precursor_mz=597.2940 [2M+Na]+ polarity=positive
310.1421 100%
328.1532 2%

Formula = C17H21NO3
Precursor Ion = C34H42N2NaO6+
Fragments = 310.1421 C17H21NNaO3+
Rdbe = 8
Instrument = Bruker timsTOF Pro 2
Collision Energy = 40 eV
Ccs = 250.1
